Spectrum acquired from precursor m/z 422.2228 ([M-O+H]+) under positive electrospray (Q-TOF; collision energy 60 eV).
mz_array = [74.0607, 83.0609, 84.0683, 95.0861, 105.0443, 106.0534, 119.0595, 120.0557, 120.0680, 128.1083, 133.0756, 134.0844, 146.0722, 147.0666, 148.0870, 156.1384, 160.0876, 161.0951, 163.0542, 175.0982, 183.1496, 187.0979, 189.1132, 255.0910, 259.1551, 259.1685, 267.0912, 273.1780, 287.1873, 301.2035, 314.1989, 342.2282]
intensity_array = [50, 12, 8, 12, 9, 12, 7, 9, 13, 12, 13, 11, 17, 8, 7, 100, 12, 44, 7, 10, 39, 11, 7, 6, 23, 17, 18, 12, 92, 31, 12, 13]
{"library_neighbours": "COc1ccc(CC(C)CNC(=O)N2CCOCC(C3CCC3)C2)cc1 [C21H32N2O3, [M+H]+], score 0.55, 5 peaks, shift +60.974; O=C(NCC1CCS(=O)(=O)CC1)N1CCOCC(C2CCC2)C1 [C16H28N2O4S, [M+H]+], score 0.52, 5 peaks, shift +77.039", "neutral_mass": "437.2097", "formula": "C20H31N5O4S", "precursor_ion": "C20H32N5O3S+", "smiles": "CS(=O)(=O)N1CCN(c2ccc(NC(=O)N3CCOCC(C4CCC4)C3)cn2)CC1"}
